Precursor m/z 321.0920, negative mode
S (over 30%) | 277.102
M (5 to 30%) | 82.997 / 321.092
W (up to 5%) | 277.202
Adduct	[M-H]-
Candidate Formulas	C15H18N2O4S (+1.7 ppm), C14H23ClO4S (-4.0 ppm), C17H16F2O4 (-7.4 ppm); 68 CHNOPSFCl formulas within 10 ppm
Formula	C15H18N2O4S
Precursor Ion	C15H17N2O4S-
Fragments	277.102 C14H17N2O2S-; 82.997 C4H3S-
Neutral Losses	CO2 (carbon dioxide) to 277.102
Groups	carboxylic acid, amide, piperidine, thiophene
Smiles	O=C(NC1CCN(C(=O)C2(C(=O)O)CC2)CC1)c1ccsc1
Instrument	Bruker timsTOF Pro 2
Collision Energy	20 eV
Ccs	173.5
